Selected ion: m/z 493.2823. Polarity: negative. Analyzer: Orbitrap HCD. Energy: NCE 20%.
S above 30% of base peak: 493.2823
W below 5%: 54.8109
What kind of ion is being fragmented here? [M-H]-. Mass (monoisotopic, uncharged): 494.2893. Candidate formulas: C21H43F4N2O4P (-0.2 ppm), C28H38N4O4 (+0.5 ppm), C22H43ClN4O6 (+5.0 ppm); 65 CHNOPSFCl formulas within 5 ppm. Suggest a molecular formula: C28H38N4O4. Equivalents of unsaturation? 12.
